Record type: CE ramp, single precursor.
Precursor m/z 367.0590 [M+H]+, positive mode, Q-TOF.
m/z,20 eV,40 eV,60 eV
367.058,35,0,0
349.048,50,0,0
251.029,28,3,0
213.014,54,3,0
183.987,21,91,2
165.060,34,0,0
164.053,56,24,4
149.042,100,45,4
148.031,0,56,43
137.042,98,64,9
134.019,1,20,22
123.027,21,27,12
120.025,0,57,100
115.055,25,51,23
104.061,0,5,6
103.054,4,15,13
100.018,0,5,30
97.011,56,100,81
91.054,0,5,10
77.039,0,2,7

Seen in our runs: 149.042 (C9H9S+) tops the low-energy scan, 120.025 (C7H3FN+) tops the high-energy scan.
{"fragments": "349.048 C16H14FN2O2S2+; 251.029 C11H8FN2O2S+; 213.014 C8H6FN2O2S+; 183.987 C7H3FNO2S+; 164.053 C9H10NS+; 149.042 C9H9S+; 137.042 C8H9S+; 134.019 C8H6S+", "formula": "C16H15FN2O3S2", "smiles": "c1cc(C2CN(S(=O)(=O)c3ccc(F)cc3C#N)CC2CO)cs1", "name": "5-fluoro-2-{[3-(hydroxymethyl)-4-(thiophen-3-yl)pyrrolidin-1-yl]sulfonyl}benzonitrile"}
